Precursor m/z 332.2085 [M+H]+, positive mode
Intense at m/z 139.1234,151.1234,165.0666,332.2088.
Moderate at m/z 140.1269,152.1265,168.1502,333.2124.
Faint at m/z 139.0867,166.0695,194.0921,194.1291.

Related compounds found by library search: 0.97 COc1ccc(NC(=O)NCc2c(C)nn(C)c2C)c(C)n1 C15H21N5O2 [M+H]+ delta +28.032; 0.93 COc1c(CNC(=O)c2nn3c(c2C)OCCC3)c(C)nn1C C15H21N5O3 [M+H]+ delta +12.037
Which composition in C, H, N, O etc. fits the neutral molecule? C17H25N5O2
Formula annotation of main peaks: 194.1291 C10H16N3O+; 168.1502 C9H18N3+; 165.0666 C8H9N2O2+; 151.1234 C9H15N2+; 139.1234 C8H15N2+
Proposed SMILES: CCc1nn(C)c(CC)c1CNC(=O)Nc1ccc(OC)nc1C
Instrument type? Bruker timsTOF Pro 2
Energy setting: 20 eV
CCS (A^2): 186.3
